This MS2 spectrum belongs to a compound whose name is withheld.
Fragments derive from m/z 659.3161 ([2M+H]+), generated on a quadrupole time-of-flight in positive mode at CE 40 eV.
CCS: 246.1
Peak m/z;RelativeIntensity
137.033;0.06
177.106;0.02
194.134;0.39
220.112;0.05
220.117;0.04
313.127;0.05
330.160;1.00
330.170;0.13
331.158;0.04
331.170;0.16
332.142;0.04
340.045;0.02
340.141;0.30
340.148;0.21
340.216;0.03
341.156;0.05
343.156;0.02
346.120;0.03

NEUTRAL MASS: 329.1540
PRECURSOR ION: C36H41F2N6O4+
FORMULA: C18H20FN3O2
GROUPS: amide, benzene ring, pyrrolidine, aryl fluoride
NAME: 5-{2-[(3-fluorophenyl)methyl]-2-methylpyrrolidine-1-carbonyl}-1H-pyrrole-3-carboxamide
SMILES: CC1(Cc2cccc(F)c2)CCCN1C(=O)c1cc(C(N)=O)c[nH]1
